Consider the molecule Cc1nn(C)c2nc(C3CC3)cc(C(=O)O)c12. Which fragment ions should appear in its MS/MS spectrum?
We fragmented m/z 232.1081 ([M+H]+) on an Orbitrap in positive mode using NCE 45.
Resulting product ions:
(232.1076;100) = C12H14N3O2+, (217.0843;12) = C11H11N3O2+, (216.0764;41) = C11H10N3O2+, (204.0763;39) = C10H10N3O2+, (188.1178;18) = C11H14N3+, (186.1022;24) = C11H12N3+, (172.0865;26) = C10H10N3+, (160.0865;26) = C9H10N3+, (158.0959;11), (148.0865;11) = C8H10N3+, (146.0708;16) = C8H8N3+, (134.0596;15), (132.0678;12), (118.0647;15), (106.0647;13), (91.0538;13)
